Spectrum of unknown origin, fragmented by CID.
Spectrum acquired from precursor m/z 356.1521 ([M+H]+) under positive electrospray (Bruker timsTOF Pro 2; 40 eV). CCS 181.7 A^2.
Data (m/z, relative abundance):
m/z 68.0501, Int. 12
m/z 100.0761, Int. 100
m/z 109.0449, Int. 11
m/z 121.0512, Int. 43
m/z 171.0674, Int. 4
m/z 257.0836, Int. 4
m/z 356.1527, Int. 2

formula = C18H18FN5O2
name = 2-(4-fluorophenyl)-1-[(2S,4R)-4-methoxy-2-{[1,2,4]triazolo[4,3-a]pyrazin-3-yl}pyrrolidin-1-yl]ethan-1-one
smiles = COC1CC(c2nnc3cnccn23)N(C(=O)Cc2ccc(F)cc2)C1
